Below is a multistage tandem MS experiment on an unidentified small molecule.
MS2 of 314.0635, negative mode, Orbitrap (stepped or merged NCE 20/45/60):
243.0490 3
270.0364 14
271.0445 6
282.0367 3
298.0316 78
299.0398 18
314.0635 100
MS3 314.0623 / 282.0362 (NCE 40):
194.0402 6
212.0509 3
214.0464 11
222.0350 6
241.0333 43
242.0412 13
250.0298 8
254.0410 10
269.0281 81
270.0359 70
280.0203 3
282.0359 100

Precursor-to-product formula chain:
C17H10F2NO3-, minus CH4O gives C16H6F2NO2-
- Adduct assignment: [M-H]-
- Write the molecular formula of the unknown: C17H11F2NO3
- Identify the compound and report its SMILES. COc1ccc(C(=O)c2c[nH]c3cc(F)c(F)cc3c2=O)cc1
